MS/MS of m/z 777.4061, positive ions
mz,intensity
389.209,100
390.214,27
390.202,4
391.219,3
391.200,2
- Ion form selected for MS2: [2M+H]+
- Which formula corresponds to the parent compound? C21H28N2O5
- Unsaturation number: 9
- Instrument: Bruker timsTOF Pro 2
- Energy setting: 20 eV
- CCS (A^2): 279.6
